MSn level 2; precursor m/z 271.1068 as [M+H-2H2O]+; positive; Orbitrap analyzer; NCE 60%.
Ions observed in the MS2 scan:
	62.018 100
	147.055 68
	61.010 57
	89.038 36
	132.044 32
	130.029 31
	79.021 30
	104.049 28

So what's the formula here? C15H18N2O5
Resolved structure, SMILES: O=C(O)CCCCCC(=O)NN=Cc1ccccc1C(=O)O
Name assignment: IDE1
